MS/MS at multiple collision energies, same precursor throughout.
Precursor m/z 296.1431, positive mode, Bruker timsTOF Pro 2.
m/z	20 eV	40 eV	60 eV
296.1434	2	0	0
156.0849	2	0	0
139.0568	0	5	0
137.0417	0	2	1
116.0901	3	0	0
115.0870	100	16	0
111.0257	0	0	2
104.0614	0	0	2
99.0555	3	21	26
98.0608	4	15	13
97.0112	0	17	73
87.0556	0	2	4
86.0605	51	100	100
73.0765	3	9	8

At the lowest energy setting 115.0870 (C5H11N2O+) is the base peak; at the highest, 86.0605 (C4H8NO+) is.
So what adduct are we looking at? [M+H]+. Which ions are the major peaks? 115.0870 C5H11N2O+, 99.0555 C4H7N2O+, 98.0608 C5H8NO+, 97.0112 C5H5S+, 86.0605 C4H8NO+. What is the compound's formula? C14H21N3O2S. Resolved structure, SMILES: N1CCN(C(=O)NCC(C)Cc2cccs2)CCC1=O.
